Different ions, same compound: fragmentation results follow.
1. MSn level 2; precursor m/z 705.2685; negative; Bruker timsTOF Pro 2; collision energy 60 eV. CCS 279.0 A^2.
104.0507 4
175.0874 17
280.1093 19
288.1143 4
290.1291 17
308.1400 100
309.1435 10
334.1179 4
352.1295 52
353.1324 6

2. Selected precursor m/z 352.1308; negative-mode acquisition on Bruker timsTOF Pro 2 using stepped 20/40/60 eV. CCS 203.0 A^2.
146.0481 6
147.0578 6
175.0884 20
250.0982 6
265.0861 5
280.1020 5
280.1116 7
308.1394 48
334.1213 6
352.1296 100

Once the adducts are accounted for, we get 353.1379 from 705.2685 as [2M-H]-, 353.1381 from 352.1308 as [M-H]-.
Formula	C19H19N3O4
Fragments	from the [2M-H]- precursor, 352.1295 C19H18N3O4-, 308.1400 C18H18N3O2-, 290.1291 C18H16N3O-, 280.1093 C16H14N3O2-, 175.0874 C10H11N2O-
Name	4-{[(1-methyl-4-oxo-2,3,4,5-tetrahydro-1H-1,5-benzodiazepin-7-yl)formamido]methyl}benzoic acid
Smiles	CN1CCC(=O)Nc2cc(C(=O)NCc3ccc(C(=O)O)cc3)ccc21
